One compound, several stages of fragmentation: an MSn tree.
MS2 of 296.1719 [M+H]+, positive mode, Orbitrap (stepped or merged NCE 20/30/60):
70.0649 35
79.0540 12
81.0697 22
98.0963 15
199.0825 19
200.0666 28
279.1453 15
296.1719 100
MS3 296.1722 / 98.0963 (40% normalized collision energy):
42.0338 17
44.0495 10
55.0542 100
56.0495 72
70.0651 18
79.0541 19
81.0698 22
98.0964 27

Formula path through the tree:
C13H22N5O3+, minus C7H10N4O3 gives C6H12N+
1. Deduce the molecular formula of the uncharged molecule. C13H21N5O3
2. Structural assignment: CCCc1[nH]nc(C(=O)N2CC(CN)CC2C)c1[N+](=O)[O-]
3. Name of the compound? 1-[5-methyl-1-(4-nitro-5-propyl-1H-pyrazole-3-carbonyl)pyrrolidin-3-yl]methanamine
